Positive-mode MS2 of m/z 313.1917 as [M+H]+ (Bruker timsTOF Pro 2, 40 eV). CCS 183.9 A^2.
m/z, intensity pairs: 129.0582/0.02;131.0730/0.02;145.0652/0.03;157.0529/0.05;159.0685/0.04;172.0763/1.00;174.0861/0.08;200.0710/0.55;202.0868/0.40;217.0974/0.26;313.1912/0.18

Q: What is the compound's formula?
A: C19H24N2O2
Q: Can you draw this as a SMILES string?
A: COc1ccc2nc(C)c(C(=O)NC3CCC(C)CC3)cc2c1
Q: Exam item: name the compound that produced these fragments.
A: 6-methoxy-2-methyl-N-(4-methylcyclohexyl)quinoline-3-carboxamide
